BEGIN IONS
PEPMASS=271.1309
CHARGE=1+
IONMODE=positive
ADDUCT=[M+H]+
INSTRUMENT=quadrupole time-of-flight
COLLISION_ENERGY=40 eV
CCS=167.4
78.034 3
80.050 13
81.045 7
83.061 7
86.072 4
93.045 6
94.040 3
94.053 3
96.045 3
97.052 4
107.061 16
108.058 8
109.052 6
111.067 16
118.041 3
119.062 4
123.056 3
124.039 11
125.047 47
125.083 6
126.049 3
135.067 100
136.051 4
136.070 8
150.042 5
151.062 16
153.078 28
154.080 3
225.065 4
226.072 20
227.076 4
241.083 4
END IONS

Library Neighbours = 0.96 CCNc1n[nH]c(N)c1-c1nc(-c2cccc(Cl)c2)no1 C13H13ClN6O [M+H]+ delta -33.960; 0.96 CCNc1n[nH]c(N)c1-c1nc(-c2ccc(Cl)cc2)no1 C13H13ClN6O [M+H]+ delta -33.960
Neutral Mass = 270.1229
Formula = C13H14N6O
Fragments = 226.072 C11H8N5O+, 150.042 C5H4N5O+, 125.083 C5H9N4+, 111.067 C4H7N4+, 109.052 C4H5N4+, 108.058 C5H6N3+, 97.052 C3H5N4+, 93.045 C5H5N2+
Smiles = CCNc1n[nH]c(N)c1-c1nc(-c2ccccc2)no1
Name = N3-ethyl-4-(3-phenyl-1,2,4-oxadiazol-5-yl)-1H-pyrazole-3,5-diamine
